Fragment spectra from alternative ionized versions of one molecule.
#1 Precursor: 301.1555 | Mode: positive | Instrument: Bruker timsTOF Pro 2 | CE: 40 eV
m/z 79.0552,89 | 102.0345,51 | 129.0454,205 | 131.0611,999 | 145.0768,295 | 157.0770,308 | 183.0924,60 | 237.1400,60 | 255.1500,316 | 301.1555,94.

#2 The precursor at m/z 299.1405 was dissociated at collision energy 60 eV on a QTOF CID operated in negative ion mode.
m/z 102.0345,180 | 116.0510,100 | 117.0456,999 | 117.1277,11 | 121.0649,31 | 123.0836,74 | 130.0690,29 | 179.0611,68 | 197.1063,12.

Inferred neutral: 300.1482 from 301.1555 as [M+H]+; 300.1478 from 299.1405 as [M-H]-
1. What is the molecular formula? C17H20N2O3
2. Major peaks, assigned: from the [M+H]+ precursor, 255.1500 C16H19N2O+; 157.0770 C10H9N2+; 145.0768 C9H9N2+; 131.0611 C8H7N2+; 129.0454 C8H5N2+
3. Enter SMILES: N#Cc1ccc(N2CCC(C3CCC(C(=O)O)O3)CC2)cc1
